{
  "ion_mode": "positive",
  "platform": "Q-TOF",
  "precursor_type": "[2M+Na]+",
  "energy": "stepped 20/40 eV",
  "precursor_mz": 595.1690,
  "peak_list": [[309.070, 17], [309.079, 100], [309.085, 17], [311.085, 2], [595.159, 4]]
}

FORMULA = C14H14N4OS
FRAGMENTS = 309.079 C14H14N4NaOS+
